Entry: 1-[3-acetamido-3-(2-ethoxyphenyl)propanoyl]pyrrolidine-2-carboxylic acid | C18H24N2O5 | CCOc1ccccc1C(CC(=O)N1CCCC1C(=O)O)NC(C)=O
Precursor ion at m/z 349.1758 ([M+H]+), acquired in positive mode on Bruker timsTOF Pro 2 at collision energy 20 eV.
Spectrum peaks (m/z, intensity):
```
192.1026, 100 C11H14NO2+;
175.0759, 71 C11H11O2+;
147.0448, 50 C9H7O2+;
234.1130, 41 C13H16NO3+;
248.1291, 38 C14H18NO3+;
149.0970, 34 C10H13O+;
290.1391, 34 C16H20NO4+;
114.0555, 32 C5H8NO2+;
349.1759, 9 C18H25N2O5+;
149.0614, 5 C9H9O2+;
177.0919, 5 C11H13O2+;
116.0711, 4 C5H10NO2+;
121.0654, 3 C8H9O+;
142.0508, 2 C6H8NO3+
```
Ion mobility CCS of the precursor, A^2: 182.3
